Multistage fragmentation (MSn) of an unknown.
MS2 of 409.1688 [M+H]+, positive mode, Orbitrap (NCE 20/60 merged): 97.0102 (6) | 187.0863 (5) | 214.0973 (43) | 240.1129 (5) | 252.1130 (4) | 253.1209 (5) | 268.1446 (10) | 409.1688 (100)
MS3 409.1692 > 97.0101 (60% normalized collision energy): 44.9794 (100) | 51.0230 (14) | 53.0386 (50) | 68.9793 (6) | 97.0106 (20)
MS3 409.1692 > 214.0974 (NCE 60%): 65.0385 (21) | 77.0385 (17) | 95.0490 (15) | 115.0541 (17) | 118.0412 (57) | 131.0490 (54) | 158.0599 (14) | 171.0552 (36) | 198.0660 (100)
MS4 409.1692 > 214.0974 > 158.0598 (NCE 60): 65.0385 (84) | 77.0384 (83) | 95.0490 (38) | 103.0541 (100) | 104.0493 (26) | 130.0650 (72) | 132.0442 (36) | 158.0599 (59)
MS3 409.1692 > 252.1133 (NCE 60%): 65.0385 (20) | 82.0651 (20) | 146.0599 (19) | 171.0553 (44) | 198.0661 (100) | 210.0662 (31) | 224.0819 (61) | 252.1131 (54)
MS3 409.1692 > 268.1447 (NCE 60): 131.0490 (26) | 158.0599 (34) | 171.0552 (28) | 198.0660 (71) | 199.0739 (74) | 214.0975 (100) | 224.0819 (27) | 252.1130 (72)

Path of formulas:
C22H25N4O2S+ -(C17H20N4O2)-> C5H5S+
C22H25N4O2S+ -(C10H13NOS)-> C12H12N3O+ -(C2H4N2)-> C10H8NO+
C22H25N4O2S+ -(C7H11NOS)-> C15H14N3O+
C22H25N4O2S+ -(C6H7NOS)-> C16H18N3O+
{"formula": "C22H24N4O2S", "smiles": "COc1ccccc1-c1ccc(N2CCC(NC(=O)Cc3ccsc3)CC2)nn1"}
